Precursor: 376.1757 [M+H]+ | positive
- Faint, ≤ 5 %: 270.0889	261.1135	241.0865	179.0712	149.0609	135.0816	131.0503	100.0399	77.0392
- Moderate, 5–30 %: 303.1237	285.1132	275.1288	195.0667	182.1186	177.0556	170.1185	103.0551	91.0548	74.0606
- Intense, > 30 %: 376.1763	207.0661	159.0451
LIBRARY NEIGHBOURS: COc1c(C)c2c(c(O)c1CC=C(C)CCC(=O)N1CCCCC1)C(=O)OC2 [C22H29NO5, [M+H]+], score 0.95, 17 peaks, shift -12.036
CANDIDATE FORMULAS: C20H25NO6 (+0.6 ppm), C14H26N5O5P (+3.4 ppm), C21H26FNO2S (+4.3 ppm), C10H27Cl2N9O2 (+5.2 ppm), C12H25F3N5O3P (+9.9 ppm); 70 CHNOPSFCl formulas within 10 ppm
FORMULA: C20H25NO6
SMILES: COc1c(C)c2c(c(O)c1CC=C(C)CCC(=O)N1CC(O)C1)C(=O)OC2
INSTRUMENT: Bruker timsTOF Pro 2
COLLISION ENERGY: 20/40/60 eV combined
CCS: 192.3
